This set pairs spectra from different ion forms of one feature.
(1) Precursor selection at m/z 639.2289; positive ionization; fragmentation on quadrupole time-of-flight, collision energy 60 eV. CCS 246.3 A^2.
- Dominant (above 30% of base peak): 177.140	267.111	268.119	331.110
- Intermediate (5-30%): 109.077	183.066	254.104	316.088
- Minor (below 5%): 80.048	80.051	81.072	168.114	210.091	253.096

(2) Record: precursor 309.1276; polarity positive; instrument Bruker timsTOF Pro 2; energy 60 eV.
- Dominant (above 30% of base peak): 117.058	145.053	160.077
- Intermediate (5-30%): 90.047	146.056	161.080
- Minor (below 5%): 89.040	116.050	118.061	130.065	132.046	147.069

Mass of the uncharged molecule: 308.1198 from 639.2289 as [2M+Na]+, 308.1203 from 309.1276 as [M+H]+.
1. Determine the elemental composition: C15H20N2O3S
2. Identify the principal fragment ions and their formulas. from the [M+H]+ precursor, 160.077 C10H10NO+; 145.053 C9H7NO+; 117.058 C8H7N+
3. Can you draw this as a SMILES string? COc1ccc2[nH]cc(CC(=O)NC(C)CS(C)=O)c2c1
